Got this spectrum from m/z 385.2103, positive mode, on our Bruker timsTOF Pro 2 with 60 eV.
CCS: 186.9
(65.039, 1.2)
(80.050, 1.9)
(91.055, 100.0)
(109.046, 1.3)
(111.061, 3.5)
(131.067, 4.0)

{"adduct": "[M+H]+", "neutral_mass": "384.2025", "formula": "C20H27F3N2O2", "fragments": "131.067 C7H9F2+, 91.055 C7H7+", "groups": "amide; alcohol; tertiary amine; benzene ring; pyrrolidine; trifluoromethyl", "smiles": "c1cccc(CN2CC(O)CC2CNC(=O)C2CCCCC2C(F)(F)F)c1", "name": "rac-(1R,2R)-N-[(1-benzyl-4-hydroxypyrrolidin-2-yl)methyl]-2-(trifluoromethyl)cyclohexane-1-carboxamide"}
